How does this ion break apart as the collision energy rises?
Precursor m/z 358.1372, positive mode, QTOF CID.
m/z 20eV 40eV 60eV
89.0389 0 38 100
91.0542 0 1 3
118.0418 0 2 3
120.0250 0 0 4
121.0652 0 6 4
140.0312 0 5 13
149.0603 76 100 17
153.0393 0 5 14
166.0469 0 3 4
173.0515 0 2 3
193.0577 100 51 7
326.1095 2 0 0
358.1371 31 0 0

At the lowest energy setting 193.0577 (C10H7F2N2+) is the base peak; at the highest, 89.0389 (C7H5+) is.
{"adduct": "[M+H]+", "fragments": "193.0577 C10H7F2N2+, 149.0603 C9H9O2+, 89.0389 C7H5+", "formula": "C19H17F2N3O2", "smiles": "COCc1ccc(C(=O)NCc2ccn(-c3c(F)cccc3F)n2)cc1"}
